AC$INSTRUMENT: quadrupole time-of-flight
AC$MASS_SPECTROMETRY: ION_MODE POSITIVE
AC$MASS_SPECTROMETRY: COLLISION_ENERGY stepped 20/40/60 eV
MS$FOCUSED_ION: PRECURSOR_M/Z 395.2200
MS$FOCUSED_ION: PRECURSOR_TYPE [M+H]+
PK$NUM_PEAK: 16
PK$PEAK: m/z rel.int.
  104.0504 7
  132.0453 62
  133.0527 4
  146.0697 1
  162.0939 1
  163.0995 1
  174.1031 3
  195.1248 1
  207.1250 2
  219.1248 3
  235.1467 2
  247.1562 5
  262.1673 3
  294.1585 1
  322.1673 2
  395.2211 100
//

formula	C21H26N6O2
smiles	Cc1nc(C(=O)N(C)C)nc(N2CCC(NCc3cc4ncccc4o3)C2)c1C
